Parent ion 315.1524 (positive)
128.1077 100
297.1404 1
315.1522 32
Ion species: [M+H]+. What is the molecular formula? C15H20F2N2O3. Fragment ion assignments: 128.1077 C7H14NO+. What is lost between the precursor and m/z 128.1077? C8H7F2NO2. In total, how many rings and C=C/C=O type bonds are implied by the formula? 6. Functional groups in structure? amide, alcohol, tertiary amine, benzene ring, pyrrolidine. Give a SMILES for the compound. CC1CN(C(C)C(=O)Nc2ccccc2OC(F)F)CC1O. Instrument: Bruker timsTOF Pro 2. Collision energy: 20 eV. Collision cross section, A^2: 170.7.
